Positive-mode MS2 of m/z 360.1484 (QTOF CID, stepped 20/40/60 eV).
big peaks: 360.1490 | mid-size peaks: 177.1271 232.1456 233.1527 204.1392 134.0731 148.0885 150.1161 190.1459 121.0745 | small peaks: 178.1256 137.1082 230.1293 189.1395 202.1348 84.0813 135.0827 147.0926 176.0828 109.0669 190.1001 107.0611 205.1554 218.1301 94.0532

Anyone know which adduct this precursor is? [M+H]+. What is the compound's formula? C19H22ClN3O2. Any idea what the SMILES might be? CC(Oc1ccccc1Cl)C(=O)Nc1ccc(N2CCCCC2)nc1.
